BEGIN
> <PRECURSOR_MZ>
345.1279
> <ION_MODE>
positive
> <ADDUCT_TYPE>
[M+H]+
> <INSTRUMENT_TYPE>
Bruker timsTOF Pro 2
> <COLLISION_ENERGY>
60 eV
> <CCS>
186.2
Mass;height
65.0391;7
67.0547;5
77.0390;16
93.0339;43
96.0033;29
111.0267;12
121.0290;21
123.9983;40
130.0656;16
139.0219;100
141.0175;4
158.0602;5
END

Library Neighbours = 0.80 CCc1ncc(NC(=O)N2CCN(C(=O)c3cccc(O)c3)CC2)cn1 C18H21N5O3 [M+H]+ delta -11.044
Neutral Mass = 344.1195
Candidate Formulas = C12H26Cl2N4OS (+0.5 ppm), C26H16O (+1.5 ppm), C18H20N2O3S (+3.4 ppm), C13H20F4N2O2S (+7.2 ppm); 79 CHNOPSFCl formulas within 10 ppm
Formula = C18H20N2O3S
Fragments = 139.0219 C7H7OS+; 123.9983 C6H4OS+; 93.0339 C6H5O+
Diagnostic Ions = 77.0390 = phenyl
Smiles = CCc1ccc(C(=O)N2CCN(C(=O)c3cccc(O)c3)CC2)s1
